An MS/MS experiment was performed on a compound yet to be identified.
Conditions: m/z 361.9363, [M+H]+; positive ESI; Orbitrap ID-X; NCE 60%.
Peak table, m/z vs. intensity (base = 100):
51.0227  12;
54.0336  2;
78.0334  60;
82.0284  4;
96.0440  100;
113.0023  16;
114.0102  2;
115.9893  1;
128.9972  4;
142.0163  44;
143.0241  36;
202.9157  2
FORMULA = C11H9BrClN3O2S
GROUPS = aniline nitrogen, sulfonamide, benzene ring, pyridine, aryl chloride, aryl bromide
SMILES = O=S(=O)(NNc1cccc(Cl)n1)c1ccc(Br)cc1
